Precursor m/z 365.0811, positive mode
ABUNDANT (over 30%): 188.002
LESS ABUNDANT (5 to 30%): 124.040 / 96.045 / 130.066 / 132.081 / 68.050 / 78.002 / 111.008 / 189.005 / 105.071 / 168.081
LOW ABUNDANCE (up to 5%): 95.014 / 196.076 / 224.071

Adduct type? [M+H]+
What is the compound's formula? C16H16N2O6S
What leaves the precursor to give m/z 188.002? C10H11NO2
In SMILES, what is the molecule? CNS(=O)(=O)c1ccc(C(=O)N2Cc3ccccc3CC2C(=O)O)o1
Instrument: Bruker timsTOF Pro 2
CE: 40 eV
CCS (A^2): 182.0
